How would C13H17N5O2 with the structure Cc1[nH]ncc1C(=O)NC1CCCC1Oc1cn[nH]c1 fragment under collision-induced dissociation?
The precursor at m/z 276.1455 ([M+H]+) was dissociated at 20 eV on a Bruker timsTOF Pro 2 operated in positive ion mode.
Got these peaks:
above 30% of base peak: 109.0399, 168.1139
5-30%: 84.0809, 276.1466
below 5%: 192.1143
